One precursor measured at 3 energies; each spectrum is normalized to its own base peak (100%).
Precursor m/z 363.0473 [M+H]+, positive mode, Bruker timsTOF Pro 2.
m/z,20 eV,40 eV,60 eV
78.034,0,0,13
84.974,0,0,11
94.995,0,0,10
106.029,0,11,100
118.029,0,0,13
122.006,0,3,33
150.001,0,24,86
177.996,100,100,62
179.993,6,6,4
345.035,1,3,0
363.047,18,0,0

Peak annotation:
177.996 C8H4NO2S+; 150.001 C7H4NOS+; 122.006 C6H4NS+
Which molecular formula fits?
C16H14N2O4S2
Identify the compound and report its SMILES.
Cc1cc(NC(=O)c2csc(-c3ccoc3)n2)ccc1S(C)(=O)=O
